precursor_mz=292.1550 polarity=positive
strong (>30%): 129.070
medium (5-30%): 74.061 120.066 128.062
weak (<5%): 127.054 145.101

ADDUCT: [M+H]+
NEUTRAL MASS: 291.1471
FORMULA: C16H21NO4
FRAGMENTS: 129.070 C10H9+, 128.062 C10H8+, 74.061 C3H8NO+
SMILES: CC(O)(CNC(=O)CC1CCc2ccccc2C1)C(=O)O
INSTRUMENT: Bruker timsTOF Pro 2
COLLISION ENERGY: 40 eV
CCS: 166.4
